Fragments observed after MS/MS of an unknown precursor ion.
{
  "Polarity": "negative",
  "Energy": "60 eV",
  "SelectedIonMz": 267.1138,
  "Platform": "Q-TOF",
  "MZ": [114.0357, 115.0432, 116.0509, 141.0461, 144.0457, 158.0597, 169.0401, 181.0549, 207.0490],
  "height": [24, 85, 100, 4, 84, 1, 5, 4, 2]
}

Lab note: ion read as [M-H]-, so M = 267.1138 + 1.0073 = 268.1211 Da.
Elemental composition C16H16N2O2 (-0.4 ppm, RDBE 10), picked from 21 formulas within 10 ppm.
Which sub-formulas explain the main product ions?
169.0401 C10H5N2O-, loss of C6H10O
144.0457 C9H6NO-, loss of C7H9NO
116.0509 C8H6N-, loss of C8H9NO2
115.0432 C8H5N-, loss of C8H10NO2
114.0357 C8H4N-, loss of C8H11NO2
The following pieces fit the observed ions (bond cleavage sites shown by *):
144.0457 *c1c(O)cnc2ccccc12
Which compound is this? 3-hydroxy-N,N-bis(prop-2-en-1-yl)quinoline-4-carboxamide, C16H16N2O2, SMILES C=CCN(CC=C)C(=O)c1c(O)cnc2ccccc12.
